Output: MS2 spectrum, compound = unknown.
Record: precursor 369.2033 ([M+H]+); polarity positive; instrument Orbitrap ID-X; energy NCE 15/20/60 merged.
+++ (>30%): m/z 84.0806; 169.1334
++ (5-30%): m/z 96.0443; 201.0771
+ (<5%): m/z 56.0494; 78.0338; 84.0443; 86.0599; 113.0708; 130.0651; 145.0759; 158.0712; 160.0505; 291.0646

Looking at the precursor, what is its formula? C19H25N6O2+. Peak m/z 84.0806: C5H10N+. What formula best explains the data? C19H24N6O2. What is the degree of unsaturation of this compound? 11. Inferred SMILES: Cc1cc(NC(=O)N2CCCC(N3CCCC3=O)C2)n(-c2ccccn2)n1.
